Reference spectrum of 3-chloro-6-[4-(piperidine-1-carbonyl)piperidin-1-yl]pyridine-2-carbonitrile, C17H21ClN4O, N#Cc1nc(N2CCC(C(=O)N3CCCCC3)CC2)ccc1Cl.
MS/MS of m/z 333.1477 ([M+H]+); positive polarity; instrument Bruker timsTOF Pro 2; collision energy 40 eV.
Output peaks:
86.0978,8  136.9912,3  166.0178,47  180.0335,6  192.0330,27  220.0645,100  248.0601,5
Ion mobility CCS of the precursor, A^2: 177.8
